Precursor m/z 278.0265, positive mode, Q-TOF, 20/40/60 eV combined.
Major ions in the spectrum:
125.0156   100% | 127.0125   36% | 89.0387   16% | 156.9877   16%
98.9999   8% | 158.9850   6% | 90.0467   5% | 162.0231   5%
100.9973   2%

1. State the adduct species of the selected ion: [M+H]+
2. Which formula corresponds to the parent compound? C11H8ClN5S
3. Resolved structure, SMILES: Clc1ccc(CSc2ccc3nnnn3n2)cc1
